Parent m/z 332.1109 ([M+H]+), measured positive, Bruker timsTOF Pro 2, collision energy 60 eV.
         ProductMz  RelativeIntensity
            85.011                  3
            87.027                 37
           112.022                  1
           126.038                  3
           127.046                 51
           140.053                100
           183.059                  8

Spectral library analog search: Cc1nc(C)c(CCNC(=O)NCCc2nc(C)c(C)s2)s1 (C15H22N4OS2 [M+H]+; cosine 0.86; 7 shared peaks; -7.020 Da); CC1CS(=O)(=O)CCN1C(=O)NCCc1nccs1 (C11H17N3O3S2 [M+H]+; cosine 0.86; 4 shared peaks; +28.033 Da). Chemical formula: C13H21N3O3S2. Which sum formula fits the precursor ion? C13H22N3O3S2+. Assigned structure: Cc1nc(CCNC(=O)N2CCS(=O)(=O)CC2C)sc1C.
